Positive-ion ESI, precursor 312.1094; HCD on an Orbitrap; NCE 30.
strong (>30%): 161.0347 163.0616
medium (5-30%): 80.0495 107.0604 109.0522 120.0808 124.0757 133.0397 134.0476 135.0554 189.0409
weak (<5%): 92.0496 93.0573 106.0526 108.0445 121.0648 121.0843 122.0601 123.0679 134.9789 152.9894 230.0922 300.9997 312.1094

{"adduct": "[M+H]+", "candidate_formulas": "C8H18F4N3O3P (-0.2 ppm), C15H13N5O3 (+0.9 ppm), C7H14F5N5O3 (+1.4 ppm), C8H19ClN7O2P (-1.7 ppm), C13H18N3O4P (-4.4 ppm); 20 CHNOPSFCl formulas within 5 ppm", "formula": "C15H13N5O3", "fragments": "189.0409 C8H5N4O2+; 163.0616 C7H7N4O+; 107.0604 C6H7N2+", "smiles": "COc1ccc(NC(=O)Nc2ccc3[nH]nnc(=O)c3c2)cc1"}
